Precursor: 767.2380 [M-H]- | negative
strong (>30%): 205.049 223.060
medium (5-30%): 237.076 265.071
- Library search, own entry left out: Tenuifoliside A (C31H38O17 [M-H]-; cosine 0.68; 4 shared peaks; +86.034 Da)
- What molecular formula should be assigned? C35H44O19
- The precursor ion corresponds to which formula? C35H43O19-
- Top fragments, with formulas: 237.076 C12H13O5-, 223.060 C11H11O5-, 205.049 C11H9O4-
- Identify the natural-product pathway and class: Shikimates and Phenylpropanoids; Lignans
- Inferred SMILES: COc1cc(C=CC(=O)OCC2OC(OC3(CO)OC(CO)C(O)C3OC(=O)C=Cc3cc(OC)c(OC)c(OC)c3)C(O)C(O)C2O)cc(OC)c1O
- Name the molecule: Tenuifoliside C
- Most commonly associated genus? Polygala
- Which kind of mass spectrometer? Orbitrap ID-X
- Energy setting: NCE 30
